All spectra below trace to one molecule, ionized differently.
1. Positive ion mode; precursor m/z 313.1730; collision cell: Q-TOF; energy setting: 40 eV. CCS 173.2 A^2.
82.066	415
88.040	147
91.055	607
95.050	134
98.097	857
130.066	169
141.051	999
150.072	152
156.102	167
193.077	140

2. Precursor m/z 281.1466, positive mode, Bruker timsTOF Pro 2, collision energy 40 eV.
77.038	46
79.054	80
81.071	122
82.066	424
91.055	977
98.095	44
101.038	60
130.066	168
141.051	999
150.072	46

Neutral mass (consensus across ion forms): 312.1657 from 313.1730 as [M+H]+; 312.1655 from 281.1466 as [M+H-CH3OH]+
- Molecular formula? C16H22F2N2O2
- For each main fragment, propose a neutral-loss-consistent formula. from the [M+H-CH3OH]+ precursor, 141.051 C8H7F2+, 101.038 C8H5+, 82.066 C5H8N+, 81.071 C6H9+, 79.054 C6H7+
- Give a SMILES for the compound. COC1(C)CCN(C(=O)NC(c2ccccc2)C(F)F)CC1
